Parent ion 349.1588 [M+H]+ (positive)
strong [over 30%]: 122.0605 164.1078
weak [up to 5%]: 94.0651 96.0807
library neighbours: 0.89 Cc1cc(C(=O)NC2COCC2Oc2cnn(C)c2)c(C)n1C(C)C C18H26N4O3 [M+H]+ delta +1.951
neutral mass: 348.1508
formula: C18H24N2O3S
precursor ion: C18H25N2O3S+
groups: amide, sulfone, benzene ring
smiles: CC(C)n1c(C)cc(C(=O)NCCS(=O)(=O)c2ccccc2)c1C
instrument: Bruker timsTOF Pro 2
collision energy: 40 eV
ccs: 185.6
